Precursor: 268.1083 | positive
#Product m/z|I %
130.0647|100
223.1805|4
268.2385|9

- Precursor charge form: [M+H]+
- Assigned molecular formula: C15H13N3O2
- What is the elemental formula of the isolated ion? C15H14N3O2+
- Proposed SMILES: O=C(NCc1cc2ccccc2[nH]1)c1cc[nH]c(=O)c1
- Which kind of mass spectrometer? Orbitrap ID-X
- Collision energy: NCE 15
